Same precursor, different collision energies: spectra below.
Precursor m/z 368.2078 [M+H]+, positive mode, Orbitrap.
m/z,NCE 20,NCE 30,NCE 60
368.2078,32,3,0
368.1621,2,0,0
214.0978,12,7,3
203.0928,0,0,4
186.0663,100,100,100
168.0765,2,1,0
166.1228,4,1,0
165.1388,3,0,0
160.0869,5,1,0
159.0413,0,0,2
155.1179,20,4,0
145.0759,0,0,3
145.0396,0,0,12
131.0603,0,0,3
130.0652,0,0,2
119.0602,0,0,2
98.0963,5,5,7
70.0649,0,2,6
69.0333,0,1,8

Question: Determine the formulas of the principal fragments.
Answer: 214.0978 C12H12N3O+, 186.0663 C10H8N3O+, 155.1179 C8H15N2O+, 145.0396 C8H5N2O+
Question: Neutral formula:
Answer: C20H25N5O2
Question: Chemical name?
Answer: N-(1-cyclopropanecarbonyl-3-methylpiperidin-4-yl)-5-methyl-1-(pyridin-4-yl)-1H-pyrazole-4-carboxamide
Question: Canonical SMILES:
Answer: C(=O)(NC1CCN(C(=O)C2CC2)CC1C)c1cnn(-c2ccncc2)c1C
